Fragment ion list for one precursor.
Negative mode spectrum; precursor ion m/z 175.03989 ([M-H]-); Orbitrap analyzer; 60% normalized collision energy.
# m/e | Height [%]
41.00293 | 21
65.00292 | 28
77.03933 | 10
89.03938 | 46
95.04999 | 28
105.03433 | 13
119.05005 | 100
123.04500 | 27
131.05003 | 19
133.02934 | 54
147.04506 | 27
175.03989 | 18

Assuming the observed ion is [M-H]-, M is 175.03989 + 1.0073 = 176.0472 Da.
Within 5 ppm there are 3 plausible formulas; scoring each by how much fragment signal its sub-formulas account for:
C8H10F2S +0.2 ppm, 15%
C10H8O3 -1.0 ppm, 100%
C5H9ClN4O +3.9 ppm, 13%
Peak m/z 119.05005 is consistent with C8H7O-, a subformula of C10H8O3 but not of C8H10F2S.
C10H8O3 explains the most fragment signal, so it is taken as the formula (-1.0 ppm, 7 rings plus double bonds).
Fragment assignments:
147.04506 C9H7O2-, loss of carbon monoxide (CO)
133.02934 C8H5O2-, loss of C2H2O
131.05003 C9H7O-, loss of CO2
119.05005 C8H7O-, loss of C2O2
On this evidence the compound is 4-methylumbelliferone (C10H8O3), SMILES Cc1cc(=O)oc2cc(O)ccc12.
Metabolite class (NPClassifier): Shikimates and Phenylpropanoids; Coumarins
Producer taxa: Ferula fukanensis
